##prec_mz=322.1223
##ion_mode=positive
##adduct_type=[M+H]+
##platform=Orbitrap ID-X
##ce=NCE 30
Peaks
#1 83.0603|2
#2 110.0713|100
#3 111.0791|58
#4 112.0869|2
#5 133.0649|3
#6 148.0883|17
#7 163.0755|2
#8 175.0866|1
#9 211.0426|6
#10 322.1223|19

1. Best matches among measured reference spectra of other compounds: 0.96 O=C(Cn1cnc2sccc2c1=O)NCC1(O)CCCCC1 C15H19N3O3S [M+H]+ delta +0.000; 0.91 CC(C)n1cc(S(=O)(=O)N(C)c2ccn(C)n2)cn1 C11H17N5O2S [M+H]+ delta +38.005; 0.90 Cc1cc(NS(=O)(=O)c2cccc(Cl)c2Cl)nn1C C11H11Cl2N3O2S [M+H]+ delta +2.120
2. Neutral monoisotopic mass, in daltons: 321.1147
3. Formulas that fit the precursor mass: C13H13F2N7O (+0.2 ppm), C15H19N3O3S (+1.0 ppm), C14H21ClFNO4 (+2.2 ppm), C11H23F3NO2PS (+3.4 ppm), C11H18F2N5O2P (-5.0 ppm); 28 CHNOPSFCl formulas within 5 ppm
4. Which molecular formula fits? C15H19N3O3S
5. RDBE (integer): 8
6. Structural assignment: CN(c1ccn(C)n1)S(=O)(=O)c1ccc2c(c1)CC(C)(C)O2
